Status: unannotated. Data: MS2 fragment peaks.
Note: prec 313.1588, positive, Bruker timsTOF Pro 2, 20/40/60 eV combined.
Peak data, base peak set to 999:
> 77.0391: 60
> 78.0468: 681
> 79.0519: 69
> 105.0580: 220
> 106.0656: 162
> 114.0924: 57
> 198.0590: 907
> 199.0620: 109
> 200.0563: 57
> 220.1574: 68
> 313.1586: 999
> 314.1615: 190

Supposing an [M+H]+ ion, M works out to 313.1588 - 1.0073 = 312.1515 Da.
Elemental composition C15H24N2O3S (+2.4 ppm, RDBE 5), picked from 34 formulas within 10 ppm.
Observed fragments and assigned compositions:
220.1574 C13H20N2O+, loss of C2H5O2S
198.0590 C9H12NO2S+, loss of C6H13NO
114.0924 C6H12NO+, loss of C9H13NO2S
106.0656 C7H8N+, loss of C8H17NO3S
105.0580 C7H7N+, loss of C8H18NO3S
78.0468 C6H6+, loss of C9H19N2O3S
77.0391 C6H5+, loss of C9H20N2O3S; phenyl
Assign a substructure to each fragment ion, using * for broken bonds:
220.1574 *Nc1cccc(CN2CC(C)OC(C)C2)c1
198.0590 *Cc1cccc(NS(=O)(=O)CC)c1
114.0924 *N1CC(C)OC(C)C1
106.0656 *Cc1cccc(N*)c1
Solution: N-{3-[(2,6-dimethylmorpholin-4-yl)methyl]phenyl}ethane-1-sulfonamide (C15H24N2O3S), SMILES C(C)S(=O)(=O)Nc1cccc(CN2CC(C)OC(C)C2)c1.
